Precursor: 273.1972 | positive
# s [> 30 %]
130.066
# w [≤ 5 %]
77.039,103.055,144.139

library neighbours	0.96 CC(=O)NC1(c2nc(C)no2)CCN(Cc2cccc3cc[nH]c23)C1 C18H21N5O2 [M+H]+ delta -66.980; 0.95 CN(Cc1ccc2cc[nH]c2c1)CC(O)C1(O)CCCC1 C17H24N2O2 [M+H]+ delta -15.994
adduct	[M+H]+
neutral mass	272.1889
candidate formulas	C14H25FN2O2 (-0.3 ppm), C16H29ClO (-2.8 ppm), C17H24N2O (+3.9 ppm), C14H28N2OS (-8.5 ppm), C12H24F4N2 (+8.7 ppm); 8 CHNOPSFCl formulas within 10 ppm
formula	C17H24N2O
fragments	144.139 C8H18NO+; 130.066 C9H8N+
rdbe	7
smiles	CCC1(CO)CCN(Cc2ccc3cc[nH]c3c2)CC1
instrument	Bruker timsTOF Pro 2
collision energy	40 eV
